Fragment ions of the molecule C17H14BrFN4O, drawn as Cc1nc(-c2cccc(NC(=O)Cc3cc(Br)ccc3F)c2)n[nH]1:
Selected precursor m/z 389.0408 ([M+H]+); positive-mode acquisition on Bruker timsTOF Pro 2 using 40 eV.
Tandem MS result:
strong (>30%): 175.098 389.042 186.956
medium (5-30%): 174.090 134.072
weak (<5%): 176.083 119.061 158.072
CCS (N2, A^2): 192.3
